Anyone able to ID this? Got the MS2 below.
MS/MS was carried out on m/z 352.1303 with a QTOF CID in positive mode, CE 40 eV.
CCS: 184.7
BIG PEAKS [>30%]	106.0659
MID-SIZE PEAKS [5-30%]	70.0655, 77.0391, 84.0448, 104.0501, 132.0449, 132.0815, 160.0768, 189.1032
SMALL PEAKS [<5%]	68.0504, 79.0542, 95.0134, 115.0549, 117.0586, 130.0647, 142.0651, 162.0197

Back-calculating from [M+H]+, 352.1303 - 1.0073 yields a neutral mass of 351.1230 Da.
77 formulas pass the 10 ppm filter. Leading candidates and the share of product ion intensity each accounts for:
C16H18FN3O5 -0.1 ppm, 99%
C12H17N9O2S +1.2 ppm, 99%
C19H17N3O4 +3.2 ppm, 99%
Equal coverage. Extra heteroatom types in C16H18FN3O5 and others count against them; C19H17N3O4 stands (+3.2 ppm, RDBE 13).
Going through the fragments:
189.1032 C11H13N2O+, loss of C8H5NO3
160.0768 C10H10NO+, loss of C9H8N2O3
132.0815 C9H10N+, loss of C10H8N2O4
132.0449 C8H6NO+, loss of C11H12N2O3
106.0659 C7H8N+, loss of C12H10N2O4
104.0501 C7H6N+, loss of C12H12N2O4
84.0448 C4H6NO+, loss of C15H12N2O3
77.0391 C6H5+, loss of C13H13N3O4; phenyl
70.0655 C4H8N+, loss of C15H10N2O4; pyrrolinium (proline/pyrrolidine immonium)
Bond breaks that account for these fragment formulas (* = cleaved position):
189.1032 *N(C)C1CCN(c2ccccc2)C1=O
160.0768 *C1CCN(c2ccccc2)C1=O
132.0449 *CN(C(*)=O)c1ccccc1
106.0659 *CN(*)c1ccccc1
So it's c1c(C(=O)N(C)C2CCN(c3ccccc3)C2=O)noc1-c1ccco1, which fits C19H17N3O4.
Stereo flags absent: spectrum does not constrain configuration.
